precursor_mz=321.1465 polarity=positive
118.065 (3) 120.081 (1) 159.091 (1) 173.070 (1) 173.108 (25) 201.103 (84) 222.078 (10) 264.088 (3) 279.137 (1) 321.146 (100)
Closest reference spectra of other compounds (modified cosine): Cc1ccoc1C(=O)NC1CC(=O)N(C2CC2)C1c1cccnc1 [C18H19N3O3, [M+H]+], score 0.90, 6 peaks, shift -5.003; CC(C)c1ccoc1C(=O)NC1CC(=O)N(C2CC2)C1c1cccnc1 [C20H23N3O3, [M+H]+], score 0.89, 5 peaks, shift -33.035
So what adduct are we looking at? [M+H]+
Deduce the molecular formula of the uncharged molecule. C17H16N6O
Canonical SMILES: N#Cc1cnc(NC2CC(=O)N(C3CC3)C2c2cccnc2)cn1
Compound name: 5-{[(2S,3R)-1-cyclopropyl-5-oxo-2-(pyridin-3-yl)pyrrolidin-3-yl]amino}pyrazine-2-carbonitrile
Instrument: Bruker timsTOF Pro 2
CE: 20 eV
CCS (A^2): 187.2
